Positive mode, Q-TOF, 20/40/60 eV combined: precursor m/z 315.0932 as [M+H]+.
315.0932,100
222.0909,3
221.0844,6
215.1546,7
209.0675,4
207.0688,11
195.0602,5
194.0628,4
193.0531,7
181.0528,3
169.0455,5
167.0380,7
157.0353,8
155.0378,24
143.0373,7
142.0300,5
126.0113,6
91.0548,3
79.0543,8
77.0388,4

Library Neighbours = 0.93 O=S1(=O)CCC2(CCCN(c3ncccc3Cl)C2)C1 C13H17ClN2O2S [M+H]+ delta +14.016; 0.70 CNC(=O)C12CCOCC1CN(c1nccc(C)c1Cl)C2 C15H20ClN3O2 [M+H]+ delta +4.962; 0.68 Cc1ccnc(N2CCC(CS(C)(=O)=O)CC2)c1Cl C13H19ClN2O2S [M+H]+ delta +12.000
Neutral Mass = 314.0856
Formula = C14H19ClN2O2S
Smiles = Cc1ccnc(N2CCCC3(CCS(=O)(=O)C3)C2)c1Cl
